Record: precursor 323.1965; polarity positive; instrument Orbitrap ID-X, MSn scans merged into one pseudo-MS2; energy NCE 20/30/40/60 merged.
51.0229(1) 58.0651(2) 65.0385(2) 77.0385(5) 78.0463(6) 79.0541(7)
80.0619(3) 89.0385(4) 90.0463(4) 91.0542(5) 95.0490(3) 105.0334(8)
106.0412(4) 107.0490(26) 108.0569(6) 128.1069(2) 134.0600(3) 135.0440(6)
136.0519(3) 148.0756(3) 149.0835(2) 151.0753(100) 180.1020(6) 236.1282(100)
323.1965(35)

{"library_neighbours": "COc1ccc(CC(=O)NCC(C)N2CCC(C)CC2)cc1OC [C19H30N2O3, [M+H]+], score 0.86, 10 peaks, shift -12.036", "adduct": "[M+H]+", "formula": "C17H26N2O4", "precursor_ion": "C17H27N2O4+", "rdbe": "6", "smiles": "COc1cc(CC(=O)NCCCN2CCOCC2)ccc1OC", "name": "2-(3,4-dimethoxyphenyl)-N-[3-(4-morpholinyl)propyl]acetamide"}
